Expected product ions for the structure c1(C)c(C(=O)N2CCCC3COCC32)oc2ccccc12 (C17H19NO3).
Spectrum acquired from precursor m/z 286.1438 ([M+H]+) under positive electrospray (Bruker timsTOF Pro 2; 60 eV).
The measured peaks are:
77.039 | 0.58 <C6H5+>
91.054 | 0.04 <C7H7+>
102.047 | 0.06 <C8H6+>
103.054 | 1.00 <C8H7+>
115.054 | 0.11 <C9H7+>
131.050 | 0.12 <C9H7O+>
159.045 | 0.58 <C10H7O2+>
